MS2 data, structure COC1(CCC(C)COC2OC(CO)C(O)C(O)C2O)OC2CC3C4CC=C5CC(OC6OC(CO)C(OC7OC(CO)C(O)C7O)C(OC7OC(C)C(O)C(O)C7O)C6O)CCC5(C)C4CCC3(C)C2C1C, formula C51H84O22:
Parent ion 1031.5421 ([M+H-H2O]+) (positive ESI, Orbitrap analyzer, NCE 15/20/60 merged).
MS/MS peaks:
BEGIN PEAKS
[71.049, 25] C4H7O+
[81.069, 11]
[83.049, 30] C5H7O+
[85.028, 34] C4H5O2+
[111.044, 18] C6H7O2+
[129.054, 24] C6H9O3+
[147.065, 16] C6H11O4+
[157.101, 13]
[213.164, 12]
[239.092, 32]
[257.102, 24]
[273.097, 11]
[275.113, 14]
[293.124, 90] C12H21O8+
[309.119, 17] C12H21O9+
[395.295, 54]
[413.306, 100]
[431.316, 15]
[575.357, 14] C33H51O8+
[721.416, 13]
END PEAKS
